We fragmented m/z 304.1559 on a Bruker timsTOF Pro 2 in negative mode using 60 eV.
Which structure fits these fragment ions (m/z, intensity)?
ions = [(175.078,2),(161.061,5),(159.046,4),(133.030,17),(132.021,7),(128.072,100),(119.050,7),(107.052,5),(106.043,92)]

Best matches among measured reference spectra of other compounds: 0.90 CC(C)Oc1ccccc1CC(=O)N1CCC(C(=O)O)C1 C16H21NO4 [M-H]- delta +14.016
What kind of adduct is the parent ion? [M-H]-
Molecular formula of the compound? C17H23NO4
Key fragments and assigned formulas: 161.061 C10H9O2-, 159.046 C10H7O2-, 133.030 C8H5O2-, 132.021 C8H4O2-, 128.072 C6H10NO2-, 119.050 C8H7O-, 107.052 C7H7O-, 106.043 C7H6O-
Which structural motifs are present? carboxylic acid, amide, benzene ring, piperidine
Putative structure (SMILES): c1cc(CC(=O)N2CCC(C(=O)O)CC2)cc(OC(C)C)c1
